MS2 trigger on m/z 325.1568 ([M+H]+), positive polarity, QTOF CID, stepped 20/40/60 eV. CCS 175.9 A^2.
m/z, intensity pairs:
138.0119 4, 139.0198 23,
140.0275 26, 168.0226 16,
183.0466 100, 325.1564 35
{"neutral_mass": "324.1485", "precursor_ion": "C16H22FN2O4+", "fragments": "183.0466 C9H8FO3+; 140.0275 C7H5FO2+; 139.0198 C7H4FO2+; 138.0119 C7H3FO2+", "formula": "C16H21FN2O4", "rdbe": "7", "groups": "amide, methoxy, tertiary amine, benzene ring, morpholine, pyrrolidine, aryl fluoride", "smiles": "COc1ccc(F)c(C(=O)N2CC3OCCN(C)C3C2)c1OC"}
